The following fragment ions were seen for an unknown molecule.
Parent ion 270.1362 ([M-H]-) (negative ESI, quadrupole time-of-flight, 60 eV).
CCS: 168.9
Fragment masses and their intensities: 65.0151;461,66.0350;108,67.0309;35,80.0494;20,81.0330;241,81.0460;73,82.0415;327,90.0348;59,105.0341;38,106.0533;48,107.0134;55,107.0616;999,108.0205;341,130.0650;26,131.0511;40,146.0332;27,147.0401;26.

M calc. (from [M-H]-): 270.1362 + 1.0073 = 271.1435 Da
10 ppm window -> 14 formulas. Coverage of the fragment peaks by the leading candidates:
C14H17N5O +0.6 ppm, 98%
C11H18FN5O2 -3.6 ppm, 98%
C9H17F4N5 +5.4 ppm, 41%
C12H22N3O2P -5.5 ppm, 98%
C13H22ClN3O -6.1 ppm, 96%
Candidate C14H17N5O preferred (+0.6 ppm, RDBE 9); candidates such as C11H18FN5O2 achieve the same coverage only with more heteroatom kinds.
Fragment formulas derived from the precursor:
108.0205 C4H2N3O-, loss of C10H14N2
107.0616 C6H7N2-, loss of C8H9N3O
82.0415 C3H4N3-, loss of C11H12N2O
66.0350 C4H4N-, loss of C10H12N4O
65.0151 C3HN2-, loss of C11H15N3O
Each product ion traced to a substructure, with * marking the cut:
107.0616 *c1cc(C2CC2)[nH]n1
82.0415 *Nc1ccnn1*
Record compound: 5-cyclopropyl-N-[1-(cyclopropylmethyl)-1H-pyrazol-5-yl]-1H-pyrazole-3-carboxamide [C14H17N5O] O=C(Nc1ccnn1CC1CC1)c1cc(C2CC2)[nH]n1
